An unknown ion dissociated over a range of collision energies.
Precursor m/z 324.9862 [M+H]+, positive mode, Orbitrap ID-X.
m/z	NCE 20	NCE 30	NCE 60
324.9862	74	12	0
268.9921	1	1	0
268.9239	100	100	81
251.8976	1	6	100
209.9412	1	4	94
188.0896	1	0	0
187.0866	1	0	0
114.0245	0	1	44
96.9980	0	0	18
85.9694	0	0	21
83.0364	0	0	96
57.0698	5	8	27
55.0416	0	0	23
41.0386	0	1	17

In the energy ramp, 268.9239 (C5H6IN2OS+) starts as the base peak and 251.8976 (C5H3INOS+) ends as it.
Fragments	268.9239 C5H6IN2OS+; 251.8976 C5H3INOS+; 114.0245 C4H6N2S+; 57.0698 C4H9+; 41.0386 C3H5+
Formula	C9H13IN2OS
Smiles	CCCCSc1nc(=O)c(I)c(C)[nH]1
